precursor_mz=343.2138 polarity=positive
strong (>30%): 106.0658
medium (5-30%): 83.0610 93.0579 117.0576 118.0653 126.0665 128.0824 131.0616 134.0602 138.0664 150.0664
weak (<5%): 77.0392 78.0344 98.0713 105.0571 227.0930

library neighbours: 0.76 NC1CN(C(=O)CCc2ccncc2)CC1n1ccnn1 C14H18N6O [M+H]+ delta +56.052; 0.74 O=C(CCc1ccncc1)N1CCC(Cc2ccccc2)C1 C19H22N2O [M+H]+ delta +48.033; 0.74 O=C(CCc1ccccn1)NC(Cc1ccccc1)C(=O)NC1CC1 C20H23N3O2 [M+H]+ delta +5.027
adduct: [M+H]+
formula: C19H26N4O2
fragments: 138.0664 C6H8N3O+; 134.0602 C8H8NO+; 131.0616 C8H7N2+; 128.0824 C5H10N3O+; 118.0653 C8H8N+; 117.0576 C8H7N+; 106.0658 C7H8N+; 83.0610 C4H7N2+
smiles: Cc1c(NC(=O)CCc2ccncc2)c(=O)n(C2CCCCC2)n1C
instrument: Bruker timsTOF Pro 2
collision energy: 60 eV
ccs: 182.0
